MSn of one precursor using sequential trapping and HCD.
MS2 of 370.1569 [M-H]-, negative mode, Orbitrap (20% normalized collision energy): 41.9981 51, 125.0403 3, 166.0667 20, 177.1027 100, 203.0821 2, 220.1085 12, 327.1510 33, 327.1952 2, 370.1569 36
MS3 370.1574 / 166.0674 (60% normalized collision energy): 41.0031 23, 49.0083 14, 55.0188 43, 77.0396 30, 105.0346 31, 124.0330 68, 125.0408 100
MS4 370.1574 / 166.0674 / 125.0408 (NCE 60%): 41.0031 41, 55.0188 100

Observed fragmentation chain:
C20H21FN3O3-, minus C11H12N2O2 gives C9H9FNO-, minus C2H3N gives C7H6FO-
- Elemental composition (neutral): C20H22FN3O3
- Molecular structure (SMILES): CC(=O)Nc1c(C)cc(NC(=O)NC2COc3ccc(F)cc3C2)cc1C
